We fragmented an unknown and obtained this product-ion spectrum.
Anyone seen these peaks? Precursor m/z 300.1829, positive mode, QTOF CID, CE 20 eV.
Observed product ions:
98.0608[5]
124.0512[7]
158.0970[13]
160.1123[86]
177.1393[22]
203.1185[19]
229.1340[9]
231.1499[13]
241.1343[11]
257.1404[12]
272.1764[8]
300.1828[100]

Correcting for [M+H]+, the parent compound comes out at 300.1829 - 1.0073 = 299.1756 Da.
10 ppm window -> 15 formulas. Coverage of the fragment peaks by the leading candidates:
C13H22FN5O2 -0.4 ppm, 79%
C14H26N3O2P -2.1 ppm, 64%
C8H23ClFN9 +2.4 ppm, 75%
C16H21N5O +3.4 ppm, 100%
Since C16H21N5O explains more fragment intensity than any rival, it was chosen (+3.4 ppm, RDBE 9).
My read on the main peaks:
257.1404 C14H17N4O+, loss of C2H5N
203.1185 C12H15N2O+, loss of C4H7N3
177.1393 C11H17N2+, loss of C5H5N3O
160.1123 C11H14N+, loss of C5H8N4O
158.0970 C11H12N+, loss of C5H10N4O
124.0512 C5H6N3O+, loss of C11H16N2
98.0608 C5H8NO+, loss of C11H14N4
Substructures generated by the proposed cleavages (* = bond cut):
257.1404 *CC(NC(=O)Cc1cnnn1C)C(*)c1ccccc1
203.1185 *C(=O)NC1CCN(C)C1c1ccccc1
177.1393 *NC1CCN(C)C1c1ccccc1
160.1123 *C1CCN(C)C1c1ccccc1
Formula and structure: C16H21N5O; CN1CCC(NC(=O)Cc2cnnn2C)C1c1ccccc1
